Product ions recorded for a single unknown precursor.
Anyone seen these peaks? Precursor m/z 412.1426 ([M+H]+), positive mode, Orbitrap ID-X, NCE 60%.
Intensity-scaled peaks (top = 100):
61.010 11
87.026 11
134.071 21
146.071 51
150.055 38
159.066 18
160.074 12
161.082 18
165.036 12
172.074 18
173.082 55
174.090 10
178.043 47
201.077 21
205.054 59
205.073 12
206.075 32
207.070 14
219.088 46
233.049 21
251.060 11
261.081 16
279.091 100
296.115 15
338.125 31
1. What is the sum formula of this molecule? C20H21N5O3S
2. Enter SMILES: Cc1cn2nc(C(=O)Nc3ccc4c(c3)OCCO4)cc2c(N2CCSCC2)n1
